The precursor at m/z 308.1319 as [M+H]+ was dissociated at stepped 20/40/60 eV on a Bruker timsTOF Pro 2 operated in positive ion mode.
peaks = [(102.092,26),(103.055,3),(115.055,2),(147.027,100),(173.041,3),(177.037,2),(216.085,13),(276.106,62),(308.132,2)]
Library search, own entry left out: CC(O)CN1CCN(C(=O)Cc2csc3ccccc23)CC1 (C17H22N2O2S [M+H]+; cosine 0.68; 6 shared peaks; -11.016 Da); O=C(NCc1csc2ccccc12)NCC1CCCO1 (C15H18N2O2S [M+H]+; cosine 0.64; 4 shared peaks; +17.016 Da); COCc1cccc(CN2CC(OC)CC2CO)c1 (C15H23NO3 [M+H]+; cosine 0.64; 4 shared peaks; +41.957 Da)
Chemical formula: C16H21NO3S
Composition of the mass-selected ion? C16H22NO3S+
Annotate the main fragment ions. 276.106 C15H18NO2S+; 216.085 C13H14NS+; 147.027 C9H7S+; 102.092 C5H12NO+
Total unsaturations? 7
Predicted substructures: amide; methoxy; benzene ring; thiophene
Deduced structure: CCN(CC(OC)OC)C(=O)Cc1csc2ccccc12
